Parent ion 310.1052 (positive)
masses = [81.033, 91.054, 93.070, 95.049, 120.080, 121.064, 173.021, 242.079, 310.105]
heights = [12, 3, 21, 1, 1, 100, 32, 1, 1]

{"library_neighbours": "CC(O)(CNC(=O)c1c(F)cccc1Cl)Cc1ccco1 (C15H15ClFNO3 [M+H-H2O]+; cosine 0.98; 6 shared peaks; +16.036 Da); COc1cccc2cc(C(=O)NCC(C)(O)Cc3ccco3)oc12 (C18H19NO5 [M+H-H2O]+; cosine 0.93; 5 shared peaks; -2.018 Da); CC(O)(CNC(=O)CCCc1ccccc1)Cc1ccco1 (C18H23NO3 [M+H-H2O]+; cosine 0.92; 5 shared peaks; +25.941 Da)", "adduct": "[M+H-H2O]+", "formula": "C16H16F3NO3", "groups": "amide, alcohol, benzene ring, furan, trifluoromethyl", "smiles": "CC(O)(CNC(=O)c1ccccc1C(F)(F)F)Cc1ccco1", "instrument": "Orbitrap ID-X", "collision_energy": "30% (normalized)"}
